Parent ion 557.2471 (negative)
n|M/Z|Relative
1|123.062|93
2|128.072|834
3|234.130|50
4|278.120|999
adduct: [2M-H]-
formula: C15H18FNO3
fragments: 278.120 C15H17FNO3-; 234.130 C14H17FNO-; 128.072 C6H10NO2-; 123.062 C8H8F-
name: 1-[2-(3-fluorophenyl)propanoyl]piperidine-3-carboxylic acid
smiles: CC(C(=O)N1CCCC(C(=O)O)C1)c1cccc(F)c1
instrument: Bruker timsTOF Pro 2
collision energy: 40 eV
ccs: 226.5
